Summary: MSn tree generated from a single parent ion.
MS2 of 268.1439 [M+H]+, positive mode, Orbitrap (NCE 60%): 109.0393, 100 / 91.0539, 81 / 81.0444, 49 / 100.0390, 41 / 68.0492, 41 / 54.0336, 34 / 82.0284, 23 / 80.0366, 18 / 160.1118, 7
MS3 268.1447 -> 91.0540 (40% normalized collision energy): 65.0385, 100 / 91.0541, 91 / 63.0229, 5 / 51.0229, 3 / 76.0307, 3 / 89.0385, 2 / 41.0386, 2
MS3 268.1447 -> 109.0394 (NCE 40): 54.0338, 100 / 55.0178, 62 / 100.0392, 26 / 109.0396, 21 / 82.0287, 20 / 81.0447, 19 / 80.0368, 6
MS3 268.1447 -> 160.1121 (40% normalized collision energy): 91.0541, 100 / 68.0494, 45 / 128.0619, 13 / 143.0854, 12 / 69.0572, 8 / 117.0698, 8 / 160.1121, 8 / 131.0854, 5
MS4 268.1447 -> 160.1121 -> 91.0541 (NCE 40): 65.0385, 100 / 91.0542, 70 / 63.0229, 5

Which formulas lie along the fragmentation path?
C16H18N3O+ -(C9H11N3O)-> C7H7+
C16H18N3O+ -(C11H13N)-> C5H5N2O+
C16H18N3O+ -(C5H4N2O)-> C11H14N+ -(C4H7N)-> C7H7+
Molecular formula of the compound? C16H17N3O. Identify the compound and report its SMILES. O=C(c1ccnnc1)N1CCC(Cc2ccccc2)C1. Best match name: 4-(3-benzylpyrrolidine-1-carbonyl)pyridazine.
